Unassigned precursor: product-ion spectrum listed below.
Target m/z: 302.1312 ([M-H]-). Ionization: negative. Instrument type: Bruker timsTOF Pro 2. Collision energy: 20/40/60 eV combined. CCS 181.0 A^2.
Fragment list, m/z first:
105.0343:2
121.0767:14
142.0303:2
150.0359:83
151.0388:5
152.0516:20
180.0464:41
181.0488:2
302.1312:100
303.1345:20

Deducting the [M-H]- adduct from the precursor gives 302.1312 + 1.0073 = 303.1385 Da.
Taking C16H18FN3O2 from the 28 candidates at 10 ppm (+0.6 ppm error, RDBE 9).
Fragment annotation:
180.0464 C9H7FNO2-, loss of C7H10N2
152.0516 C8H7FNO-, loss of C8H10N2O
150.0359 C8H5FNO-, loss of C8H12N2O
121.0767 C7H9N2-, loss of C9H8FNO2
Structural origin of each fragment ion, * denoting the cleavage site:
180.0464 *C(=O)NCc1ccc(CO)c(F)c1
152.0516 *NCc1ccc(CO)c(F)c1
150.0359 *C(=O)NCc1ccc(*)c(F)c1
121.0767 *c1cc(C2CC2)nn1C
The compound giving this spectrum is 3-cyclopropyl-N-{[3-fluoro-4-(hydroxymethyl)phenyl]methyl}-1-methyl-1H-pyrazole-5-carboxamide, C16H18FN3O2, SMILES c1(C2CC2)cc(C(=O)NCc2ccc(CO)c(F)c2)n(C)n1.
